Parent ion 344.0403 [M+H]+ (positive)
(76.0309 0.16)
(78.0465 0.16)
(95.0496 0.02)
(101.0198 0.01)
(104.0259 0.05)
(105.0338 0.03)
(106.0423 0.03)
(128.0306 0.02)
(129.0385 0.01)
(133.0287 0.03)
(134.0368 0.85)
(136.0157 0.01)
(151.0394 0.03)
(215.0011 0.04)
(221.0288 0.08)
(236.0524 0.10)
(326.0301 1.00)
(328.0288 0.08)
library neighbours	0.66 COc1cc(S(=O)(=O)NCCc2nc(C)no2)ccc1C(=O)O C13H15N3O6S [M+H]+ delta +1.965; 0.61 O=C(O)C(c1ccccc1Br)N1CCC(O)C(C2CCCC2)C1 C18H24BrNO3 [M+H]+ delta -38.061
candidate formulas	C14H11F2NO5S (+1.2 ppm), C9H15ClFN5O2S2 (-2.8 ppm), C11H9F4NO7 (+4.4 ppm), C13H13NO8S (-9.2 ppm); 106 CHNOPSFCl formulas within 10 ppm
formula	C14H11F2NO5S
diagnostic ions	105.0338 = benzoyl
groups	carboxylic acid, methoxy, aniline nitrogen, sulfonamide, benzene ring, aryl fluoride
smiles	O(C)c1ccc(S(=O)(=O)Nc2ccc(F)c(F)c2)cc1C(=O)O
name	5-[(3,4-difluorophenyl)sulfamoyl]-2-methoxybenzoic acid
instrument	Bruker timsTOF Pro 2
collision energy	20/40/60 eV combined
ccs	175.4
